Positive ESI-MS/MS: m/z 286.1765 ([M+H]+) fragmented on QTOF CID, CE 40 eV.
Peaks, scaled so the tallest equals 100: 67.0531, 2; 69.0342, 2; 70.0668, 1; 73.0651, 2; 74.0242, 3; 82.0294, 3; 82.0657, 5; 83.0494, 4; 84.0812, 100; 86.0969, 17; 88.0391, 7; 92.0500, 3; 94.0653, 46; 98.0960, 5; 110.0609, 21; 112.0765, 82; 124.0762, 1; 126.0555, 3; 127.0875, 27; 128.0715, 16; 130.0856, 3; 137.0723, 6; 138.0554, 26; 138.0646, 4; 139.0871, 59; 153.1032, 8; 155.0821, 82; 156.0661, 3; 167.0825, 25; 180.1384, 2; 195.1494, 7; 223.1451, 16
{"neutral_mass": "285.1689", "precursor_ion": "C13H24N3O4+", "fragments": "167.0825 C8H11N2O2+; 155.0821 C7H11N2O2+; 139.0871 C7H11N2O+; 138.0554 C7H8NO2+; 127.0875 C6H11N2O+; 112.0765 C6H10NO+; 94.0653 C6H8N+; 84.0812 C5H10N+", "diagnostic_ions": "86.0969 = leucine/isoleucine immonium; 84.0812 = tetrahydropyridinium (piperidine type)", "formula": "C13H23N3O4", "rdbe": "4", "groups": "carboxylic acid; amide; urea; piperidine", "name": "(2R)-2-[(1-carbamoylpiperidin-3-yl)formamido]-4-methylpentanoic acid", "smiles": "CC(C)CC(NC(=O)C1CCCN(C(N)=O)C1)C(=O)O"}
